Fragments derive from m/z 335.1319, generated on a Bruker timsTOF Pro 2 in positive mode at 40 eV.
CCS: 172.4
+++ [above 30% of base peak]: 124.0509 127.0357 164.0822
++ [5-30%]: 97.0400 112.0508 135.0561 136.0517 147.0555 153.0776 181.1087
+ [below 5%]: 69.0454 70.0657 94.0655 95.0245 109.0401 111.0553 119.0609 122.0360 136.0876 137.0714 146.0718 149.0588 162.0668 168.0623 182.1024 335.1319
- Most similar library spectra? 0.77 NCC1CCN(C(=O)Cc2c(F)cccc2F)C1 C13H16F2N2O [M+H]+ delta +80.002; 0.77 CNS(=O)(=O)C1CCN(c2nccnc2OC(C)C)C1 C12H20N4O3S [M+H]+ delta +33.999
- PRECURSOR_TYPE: [M+H]+
- Composition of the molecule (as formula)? C16H16F2N4O2
- Precursor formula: C16H17F2N4O2+
- Total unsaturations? 10
- Identify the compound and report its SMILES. O=C(Cc1cccc(F)c1F)NC1CCN(c2ncc[nH]c2=O)C1
